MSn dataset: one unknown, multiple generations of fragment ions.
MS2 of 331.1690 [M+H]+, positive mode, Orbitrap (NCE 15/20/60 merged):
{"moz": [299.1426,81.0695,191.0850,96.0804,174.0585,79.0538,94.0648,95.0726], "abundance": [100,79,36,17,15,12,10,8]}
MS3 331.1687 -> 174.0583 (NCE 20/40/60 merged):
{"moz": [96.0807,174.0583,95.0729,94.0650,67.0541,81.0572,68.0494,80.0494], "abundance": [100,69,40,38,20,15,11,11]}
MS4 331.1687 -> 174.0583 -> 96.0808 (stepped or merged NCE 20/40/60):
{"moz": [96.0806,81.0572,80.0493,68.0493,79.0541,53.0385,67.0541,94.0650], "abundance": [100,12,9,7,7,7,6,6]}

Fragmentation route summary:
C15H27N2O4S+ -(C8H15NO2)-> C7H12NO2S+ -(CH2O2S)-> C6H10N+
{"formula": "C15H26N2O4S", "smiles": "COC1(CNC(=O)C2CC=CCC2)CCN(S(C)(=O)=O)CC1"}
